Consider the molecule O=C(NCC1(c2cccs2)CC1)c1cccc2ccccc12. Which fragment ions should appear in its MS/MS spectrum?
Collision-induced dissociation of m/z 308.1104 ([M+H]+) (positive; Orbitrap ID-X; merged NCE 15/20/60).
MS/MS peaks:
strong (>30%): 155.0489
medium (5-30%): 109.0102 145.0643 308.1105
weak (<5%): 97.0102 127.0541 137.0417 172.0758
